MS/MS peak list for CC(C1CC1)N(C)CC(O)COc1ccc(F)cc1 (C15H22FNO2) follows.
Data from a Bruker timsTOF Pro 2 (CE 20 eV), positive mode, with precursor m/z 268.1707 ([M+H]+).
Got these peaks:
69.070 (17, C5H9+), 88.076 (4, C4H10NO+), 112.113 (3, C7H14N+), 151.056 (8, C9H8FO+), 182.098 (8, C10H13FNO+), 200.109 (100, C10H15FNO2+), 212.108 (8, C11H15FNO2+), 268.171 (77, C15H23FNO2+)
Ion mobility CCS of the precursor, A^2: 163.3
